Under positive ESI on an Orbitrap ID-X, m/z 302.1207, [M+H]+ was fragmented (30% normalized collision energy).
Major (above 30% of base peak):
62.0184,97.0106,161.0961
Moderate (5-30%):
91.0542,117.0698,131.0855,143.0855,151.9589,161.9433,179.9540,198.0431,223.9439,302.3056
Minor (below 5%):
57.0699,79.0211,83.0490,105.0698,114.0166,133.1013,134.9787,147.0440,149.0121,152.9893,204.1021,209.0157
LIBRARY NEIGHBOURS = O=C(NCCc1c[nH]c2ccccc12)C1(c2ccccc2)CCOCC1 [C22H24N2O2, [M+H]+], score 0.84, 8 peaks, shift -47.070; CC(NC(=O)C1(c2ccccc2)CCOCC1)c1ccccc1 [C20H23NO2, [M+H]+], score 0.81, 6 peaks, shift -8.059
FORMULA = C17H19NO2S
FRAGMENTS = 161.0961 C11H13O+; 143.0855 C11H11+; 97.0106 C5H5S+
RDBE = 9
SMILES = O=C(NCc1ccsc1)C1(c2ccccc2)CCOCC1
